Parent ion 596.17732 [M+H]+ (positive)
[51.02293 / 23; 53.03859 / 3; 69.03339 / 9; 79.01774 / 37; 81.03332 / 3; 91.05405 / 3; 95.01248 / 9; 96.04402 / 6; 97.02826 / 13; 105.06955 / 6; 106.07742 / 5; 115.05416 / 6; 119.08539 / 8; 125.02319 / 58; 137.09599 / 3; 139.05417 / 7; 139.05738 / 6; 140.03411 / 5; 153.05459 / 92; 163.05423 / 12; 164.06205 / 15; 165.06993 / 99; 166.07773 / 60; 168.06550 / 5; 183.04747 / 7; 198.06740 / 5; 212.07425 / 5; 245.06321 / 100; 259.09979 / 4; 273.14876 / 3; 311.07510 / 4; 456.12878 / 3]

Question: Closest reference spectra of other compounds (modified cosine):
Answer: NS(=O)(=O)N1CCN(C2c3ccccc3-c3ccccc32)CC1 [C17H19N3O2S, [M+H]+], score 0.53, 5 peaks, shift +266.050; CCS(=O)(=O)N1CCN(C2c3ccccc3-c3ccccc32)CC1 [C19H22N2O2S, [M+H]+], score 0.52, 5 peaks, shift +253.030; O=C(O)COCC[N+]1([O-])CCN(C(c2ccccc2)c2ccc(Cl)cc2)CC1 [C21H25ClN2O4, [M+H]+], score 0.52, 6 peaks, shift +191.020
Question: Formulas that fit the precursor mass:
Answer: C15H37Cl2FN7O10P (0.0 ppm), C16H34F4N5O10PS (+0.1 ppm), C31H33NO7S2 (+0.3 ppm), C32H26FN5O4S (+1.8 ppm), C24H30N5O11P (+3.5 ppm); 372 CHNOPSFCl formulas within 5 ppm
Question: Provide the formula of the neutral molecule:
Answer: C31H33NO7S2
Question: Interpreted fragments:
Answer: 245.06321 C14H13O2S+, 166.07773 C13H10+, 165.06993 C13H9+, 153.05459 C8H9O3+, 125.02319 C6H5O3+
Question: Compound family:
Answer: Benzene and substituted derivatives / Biphenyls and derivatives
Question: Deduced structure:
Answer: CCOC(=O)c1ccc(CN(Cc2ccc(-c3cccc(S(C)(=O)=O)c3)cc2)S(=O)(=O)c2c(C)cc(C)cc2C)o1
Question: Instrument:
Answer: Orbitrap ID-X, MSn scans merged into one pseudo-MS2
Question: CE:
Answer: NCE 15/20/40/60 merged
